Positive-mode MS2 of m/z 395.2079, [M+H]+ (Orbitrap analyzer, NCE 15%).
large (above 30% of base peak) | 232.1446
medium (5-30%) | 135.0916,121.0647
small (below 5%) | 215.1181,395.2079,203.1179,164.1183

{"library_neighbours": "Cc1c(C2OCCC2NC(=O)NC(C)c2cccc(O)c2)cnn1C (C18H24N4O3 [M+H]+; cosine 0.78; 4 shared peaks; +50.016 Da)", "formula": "C22H26N4O3", "fragments": "232.1446 C13H18N3O+, 215.1181 C13H15N2O+, 135.0916 C8H11N2+, 121.0647 C8H9O+", "diagnostic_ions": "121.0647 = methoxybenzyl", "smiles": "COc1ccc(CNC(=O)N(Cc2ccco2)Cc2nn(C)c3c2CCC3)cc1"}
